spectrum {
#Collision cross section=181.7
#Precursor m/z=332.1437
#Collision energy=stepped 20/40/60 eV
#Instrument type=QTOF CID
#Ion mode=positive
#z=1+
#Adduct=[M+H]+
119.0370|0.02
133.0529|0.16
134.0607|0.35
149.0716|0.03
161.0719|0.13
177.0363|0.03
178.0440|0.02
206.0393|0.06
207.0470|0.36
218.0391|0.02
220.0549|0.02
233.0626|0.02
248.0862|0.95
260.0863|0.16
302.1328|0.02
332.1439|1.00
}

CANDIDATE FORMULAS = C17H18F5N (+1.5 ppm), C17H21N3O2S (+2.9 ppm), C14H20ClF2N5 (-3.3 ppm), C9H26ClN7S2 (-4.7 ppm), C14H25N3O2S2 (-7.2 ppm); 53 CHNOPSFCl formulas within 10 ppm
FORMULA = C17H21N3O2S
NAME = 3-(3-methoxyphenyl)-5-(oxan-4-ylsulfanyl)-4-(prop-2-en-1-yl)-4H-1,2,4-triazole
SMILES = C=CCn1c(SC2CCOCC2)nnc1-c1cccc(OC)c1
